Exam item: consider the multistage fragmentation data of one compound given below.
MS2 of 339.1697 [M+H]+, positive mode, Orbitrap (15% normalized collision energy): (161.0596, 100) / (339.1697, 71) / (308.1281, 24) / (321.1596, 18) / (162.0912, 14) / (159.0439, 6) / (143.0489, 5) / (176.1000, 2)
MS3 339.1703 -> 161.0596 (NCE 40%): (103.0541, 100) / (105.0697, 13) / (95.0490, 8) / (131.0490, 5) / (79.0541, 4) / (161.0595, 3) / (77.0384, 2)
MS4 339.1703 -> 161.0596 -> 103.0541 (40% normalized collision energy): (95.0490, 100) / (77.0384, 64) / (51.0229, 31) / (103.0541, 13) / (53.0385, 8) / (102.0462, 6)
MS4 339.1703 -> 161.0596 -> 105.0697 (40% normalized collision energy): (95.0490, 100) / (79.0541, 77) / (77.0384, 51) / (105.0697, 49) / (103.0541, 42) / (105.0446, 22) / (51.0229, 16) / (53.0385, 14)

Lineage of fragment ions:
C20H23N2O3+ -(C10H14N2O)-> C10H9O2+ -(C2H2O2)-> C8H7+
C20H23N2O3+ -(C10H14N2O)-> C10H9O2+ -(C2O2)-> C8H9+
Which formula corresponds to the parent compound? C20H22N2O3
What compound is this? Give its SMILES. CNC(=O)c1cccc(CCNC(=O)c2cccc3c2CCOC3)c1
